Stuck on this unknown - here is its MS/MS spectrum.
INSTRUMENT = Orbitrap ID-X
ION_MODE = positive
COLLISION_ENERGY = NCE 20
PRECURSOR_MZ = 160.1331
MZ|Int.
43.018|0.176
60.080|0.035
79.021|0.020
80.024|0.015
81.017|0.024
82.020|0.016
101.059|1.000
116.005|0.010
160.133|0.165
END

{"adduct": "[M]+", "formula": "C8H18NO2+", "smiles": "CC(=O)OC(C)C[N+](C)(C)C", "name": "CAS-62-51-1"}
